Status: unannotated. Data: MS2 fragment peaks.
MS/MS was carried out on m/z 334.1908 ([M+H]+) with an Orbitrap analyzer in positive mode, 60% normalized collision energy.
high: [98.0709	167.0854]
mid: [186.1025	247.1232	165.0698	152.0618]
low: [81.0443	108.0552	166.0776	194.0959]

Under [M+H]+, neutral M equals 334.1908 - 1.0073 = 333.1835 Da.
11 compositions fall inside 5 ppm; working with C21H23N3O (-1.8 ppm; RDBE 12).
Interpreting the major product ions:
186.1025 C11H12N3+, loss of C10H12O
167.0854 C13H11+, loss of C8H13N3O
165.0698 C13H9+, loss of C8H15N3O
108.0552 C5H6N3+, loss of C16H18O
98.0709 C4H8N3+, loss of C17H16O
81.0443 C4H5N2+, loss of C17H19NO
ID: n1c(C)cc(NC(=O)C(c2ccccc2)c2ccccc2)n1C(C)C  FORMULA: C21H23N3O
